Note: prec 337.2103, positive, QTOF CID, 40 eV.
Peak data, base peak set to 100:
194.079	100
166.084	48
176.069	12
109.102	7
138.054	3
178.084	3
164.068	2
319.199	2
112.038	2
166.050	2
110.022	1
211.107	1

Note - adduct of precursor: [M+H]+. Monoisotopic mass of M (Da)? 336.2025. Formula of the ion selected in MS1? C16H28F3N2O2+. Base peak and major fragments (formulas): 194.079 C8H11F3NO+, 176.069 C8H9F3N+, 166.084 C7H11F3N+, 138.054 C5H7F3N+, 109.102 C8H13+. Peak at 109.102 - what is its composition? C8H13+. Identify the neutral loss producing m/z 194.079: C8H17NO. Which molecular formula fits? C16H27F3N2O2. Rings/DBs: 3. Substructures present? amide; alcohol; tertiary amine; piperidine; trifluoromethyl. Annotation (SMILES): C(N1CCC(C(=O)NCC2(O)CCCCCC2)CC1)C(F)(F)F.
